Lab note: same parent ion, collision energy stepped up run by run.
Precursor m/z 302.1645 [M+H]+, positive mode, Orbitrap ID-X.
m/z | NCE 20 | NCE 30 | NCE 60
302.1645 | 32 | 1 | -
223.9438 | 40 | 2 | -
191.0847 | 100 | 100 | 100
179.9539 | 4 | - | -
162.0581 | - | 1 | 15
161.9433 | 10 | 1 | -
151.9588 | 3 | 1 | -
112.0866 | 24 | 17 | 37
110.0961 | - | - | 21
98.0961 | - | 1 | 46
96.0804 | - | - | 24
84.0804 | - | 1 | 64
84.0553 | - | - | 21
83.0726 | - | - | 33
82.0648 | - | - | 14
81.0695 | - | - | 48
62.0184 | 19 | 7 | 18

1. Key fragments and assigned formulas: 191.0847 C7H15N2O2S+; 162.0581 C6H12NO2S+; 112.0866 C5H10N3+; 110.0961 C7H12N+; 98.0961 C6H12N+; 96.0804 C6H10N+; 84.0804 C5H10N+; 84.0553 C3H6N3+
2. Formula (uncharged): C12H23N5O2S
3. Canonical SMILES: CCn1c(C)nnc1CN1CCCCC1CS(N)(=O)=O
